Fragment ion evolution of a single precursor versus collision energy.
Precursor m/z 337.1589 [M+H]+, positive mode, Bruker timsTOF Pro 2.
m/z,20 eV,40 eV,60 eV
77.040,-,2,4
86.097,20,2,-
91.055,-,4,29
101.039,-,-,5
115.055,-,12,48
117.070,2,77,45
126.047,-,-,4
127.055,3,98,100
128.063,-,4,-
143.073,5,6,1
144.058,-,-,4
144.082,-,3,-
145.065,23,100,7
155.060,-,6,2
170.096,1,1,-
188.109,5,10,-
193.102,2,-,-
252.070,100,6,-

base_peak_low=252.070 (C12H14NO3S+); base_peak_high=127.055 (C10H7+)
Q: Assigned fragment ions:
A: 252.070 C12H14NO3S+; 145.065 C10H9O+; 127.055 C10H7+; 117.070 C9H9+; 115.055 C9H7+; 91.055 C7H7+; 86.097 C5H12N+
Q: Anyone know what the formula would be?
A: C17H24N2O3S
Q: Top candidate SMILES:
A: N(CC1CCC1)S(=O)(=O)CCNC(=O)C1CC1c1ccccc1
